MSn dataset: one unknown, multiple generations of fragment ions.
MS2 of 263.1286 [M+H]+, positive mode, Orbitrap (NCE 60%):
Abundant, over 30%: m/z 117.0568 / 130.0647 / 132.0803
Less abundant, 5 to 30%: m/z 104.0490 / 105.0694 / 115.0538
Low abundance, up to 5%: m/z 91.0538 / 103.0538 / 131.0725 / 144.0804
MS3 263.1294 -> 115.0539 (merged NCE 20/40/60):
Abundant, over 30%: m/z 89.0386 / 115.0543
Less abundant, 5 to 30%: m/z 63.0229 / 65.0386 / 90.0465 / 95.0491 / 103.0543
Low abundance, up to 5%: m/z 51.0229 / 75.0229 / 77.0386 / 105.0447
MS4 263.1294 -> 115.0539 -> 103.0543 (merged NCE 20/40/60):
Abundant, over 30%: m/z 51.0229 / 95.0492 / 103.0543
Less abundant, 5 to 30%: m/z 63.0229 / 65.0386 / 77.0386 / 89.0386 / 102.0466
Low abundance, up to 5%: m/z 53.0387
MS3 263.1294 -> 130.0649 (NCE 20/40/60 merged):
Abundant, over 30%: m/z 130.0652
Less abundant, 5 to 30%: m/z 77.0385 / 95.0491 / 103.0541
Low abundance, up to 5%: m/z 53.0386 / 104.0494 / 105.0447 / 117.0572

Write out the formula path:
C16H15N4+ -(C7H8N4)-> C9H7+ -(C)-> C8H7+
C16H15N4+ -(C7H7N3)-> C9H8N+
{"formula": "C16H14N4", "smiles": "C1=C(c2ccncc2)CN(c2cccc(C#N)n2)CC1"}
